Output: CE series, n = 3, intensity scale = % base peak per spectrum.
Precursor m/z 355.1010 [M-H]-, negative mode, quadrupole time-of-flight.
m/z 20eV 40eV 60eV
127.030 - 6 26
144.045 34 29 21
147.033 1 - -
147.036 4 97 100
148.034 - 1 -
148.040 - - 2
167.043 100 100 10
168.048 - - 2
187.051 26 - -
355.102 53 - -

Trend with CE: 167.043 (C8H5F2N2-) dominant early, 147.036 (C8H4FN2-) dominant late.
Fragmentation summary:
187.051 C10H7N2O2-; 167.043 C8H5F2N2-; 147.036 C8H4FN2-; 144.045 C9H6NO-; 127.030 C8H3N2-
State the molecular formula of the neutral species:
C18H14F2N4O2
Q: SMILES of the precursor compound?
O=C1Cc2cc(CNC(=O)c3c(C(F)F)nc4ccccn34)ccc2N1
